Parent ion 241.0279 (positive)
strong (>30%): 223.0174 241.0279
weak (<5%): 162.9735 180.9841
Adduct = [M+H]+
Candidate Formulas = C9H8N2O4S (+0.6 ppm), C8H10ClFO5 (+2.3 ppm), C8H6FN4O2P (-2.6 ppm); 13 CHNOPSFCl formulas within 5 ppm
Formula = C9H8N2O4S
Fragments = 223.0174 C9H7N2O3S+
Neutral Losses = H2O (water) to 223.0174
Smiles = CS(=O)(=O)c1nc(C(=O)O)c2ccccn12
Instrument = Orbitrap ID-X
Collision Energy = NCE 20
